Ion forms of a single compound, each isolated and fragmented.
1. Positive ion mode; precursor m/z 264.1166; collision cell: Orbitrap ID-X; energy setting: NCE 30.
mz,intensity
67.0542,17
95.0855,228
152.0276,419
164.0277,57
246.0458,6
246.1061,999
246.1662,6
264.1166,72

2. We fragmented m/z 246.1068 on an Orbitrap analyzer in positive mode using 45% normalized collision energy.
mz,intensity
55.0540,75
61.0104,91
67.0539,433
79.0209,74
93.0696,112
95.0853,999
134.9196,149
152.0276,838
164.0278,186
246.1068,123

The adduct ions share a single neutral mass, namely 263.1093 from 264.1166 as [M+H]+, 263.1101 from 246.1068 as [M+H-H2O]+.
Question: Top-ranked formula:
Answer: C13H17N3OS
Question: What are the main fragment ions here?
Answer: from the [M+H-H2O]+ precursor, 164.0278 C7H6N3S+, 152.0276 C6H6N3S+, 95.0853 C7H11+, 93.0696 C7H9+, 67.0539 C5H7+
Question: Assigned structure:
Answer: N(CC1(O)CCCCC1)c1ncnc2sccc12
